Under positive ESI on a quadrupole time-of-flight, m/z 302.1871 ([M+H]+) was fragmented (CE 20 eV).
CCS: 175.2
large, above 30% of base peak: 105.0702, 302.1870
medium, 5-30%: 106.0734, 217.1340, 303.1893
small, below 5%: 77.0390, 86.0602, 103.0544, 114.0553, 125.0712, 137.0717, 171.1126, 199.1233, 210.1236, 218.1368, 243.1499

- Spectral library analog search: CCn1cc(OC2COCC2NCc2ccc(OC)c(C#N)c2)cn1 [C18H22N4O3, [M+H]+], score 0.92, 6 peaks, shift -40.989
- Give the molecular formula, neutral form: C17H23N3O2
- Enter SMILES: CCn1cc(OC2COCC2NCc2cccc(C)c2)cn1
